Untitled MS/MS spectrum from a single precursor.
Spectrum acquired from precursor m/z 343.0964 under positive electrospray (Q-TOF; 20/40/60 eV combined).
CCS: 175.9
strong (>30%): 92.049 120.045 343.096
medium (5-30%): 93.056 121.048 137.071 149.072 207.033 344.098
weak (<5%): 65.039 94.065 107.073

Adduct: [M+H]+
Neutral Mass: 342.0884
Precursor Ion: C17H16ClN4O2+
Formula: C17H15ClN4O2
Groups: amide; benzene ring; pyridine; aryl chloride
Smiles: Cc1ccc(C(=O)NCCc2nc(-c3cccc(Cl)c3)no2)cn1
Name: N-{2-[3-(3-chlorophenyl)-1,2,4-oxadiazol-5-yl]ethyl}-6-methylpyridine-3-carboxamide
